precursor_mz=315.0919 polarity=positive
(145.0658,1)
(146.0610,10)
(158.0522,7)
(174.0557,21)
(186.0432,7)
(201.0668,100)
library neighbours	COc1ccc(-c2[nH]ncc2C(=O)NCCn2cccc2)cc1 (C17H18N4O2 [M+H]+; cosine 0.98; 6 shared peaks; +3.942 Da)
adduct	[M+H]+
formula	C15H14N4O2S
fragments	201.0668 C11H9N2O2+; 186.0432 C10H6N2O2+
rdbe	11
smiles	COc1ccc(-c2n[nH]cc2C(=O)NCc2cscn2)cc1
instrument	Bruker timsTOF Pro 2
collision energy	40 eV
ccs	174.1
